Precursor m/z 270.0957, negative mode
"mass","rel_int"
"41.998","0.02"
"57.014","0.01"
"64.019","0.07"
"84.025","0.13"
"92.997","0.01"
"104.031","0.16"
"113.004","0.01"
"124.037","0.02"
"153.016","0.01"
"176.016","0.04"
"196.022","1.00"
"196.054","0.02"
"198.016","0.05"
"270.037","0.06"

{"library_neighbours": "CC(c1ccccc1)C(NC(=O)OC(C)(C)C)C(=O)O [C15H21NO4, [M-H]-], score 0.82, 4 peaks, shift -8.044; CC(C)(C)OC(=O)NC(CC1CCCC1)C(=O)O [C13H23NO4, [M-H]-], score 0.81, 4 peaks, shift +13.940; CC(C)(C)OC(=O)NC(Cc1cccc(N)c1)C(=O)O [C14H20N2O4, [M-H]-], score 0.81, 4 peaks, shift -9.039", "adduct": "[M-H]-", "neutral_mass": "271.1031", "candidate_formulas": "C16H17NOS (-0.4 ppm), C10H16F3NO4 (-0.6 ppm), C11H17F4NS (+4.4 ppm), C13H18FNO2S (-4.6 ppm); 10 CHNOPSFCl formulas within 5 ppm", "formula": "C10H16F3NO4", "fragments": "104.031 C4H4F2N-", "diagnostic_ions": "41.998 = cyanate", "smiles": "OC(=O)C(CCC(F)(F)F)NC(=O)OC(C)(C)C", "instrument": "Orbitrap ID-X", "collision_energy": "merged NCE 15/20/60"}
